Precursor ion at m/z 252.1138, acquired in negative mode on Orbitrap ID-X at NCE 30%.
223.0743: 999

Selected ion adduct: [M-H]-
Formulas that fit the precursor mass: C7H19N5O3S (+0.9 ppm), C15H15N3O (-1.7 ppm), C8H12FN9 (+4.4 ppm); 5 CHNOPSFCl formulas within 5 ppm
From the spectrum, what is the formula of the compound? C15H15N3O
Rings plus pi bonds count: 10
Class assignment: Organoheterocyclic compounds > Quinolines and derivatives > Benzoquinolines
Assigned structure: CCOc1ccc2nc3cc(N)ccc3c(N)c2c1
Record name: Ethacridine
